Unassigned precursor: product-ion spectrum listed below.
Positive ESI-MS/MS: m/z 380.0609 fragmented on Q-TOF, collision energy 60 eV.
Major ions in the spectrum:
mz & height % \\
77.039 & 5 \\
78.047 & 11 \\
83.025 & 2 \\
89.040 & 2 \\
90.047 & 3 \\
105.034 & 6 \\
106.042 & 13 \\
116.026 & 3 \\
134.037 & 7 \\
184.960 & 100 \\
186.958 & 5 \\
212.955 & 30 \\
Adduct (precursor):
[M+H]+
Formula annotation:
C16H18BrN3O3
Structure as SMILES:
C1CCC(c2nc(C)no2)CN1Cc1ccc(C(=O)O)cc1Br
